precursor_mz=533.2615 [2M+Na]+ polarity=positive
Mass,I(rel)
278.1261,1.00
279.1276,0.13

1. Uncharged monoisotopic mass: 255.1372
2. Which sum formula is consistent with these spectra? C15H17N3O
3. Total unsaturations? 9
4. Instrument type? Bruker timsTOF Pro 2
5. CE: stepped 20/40/60 eV
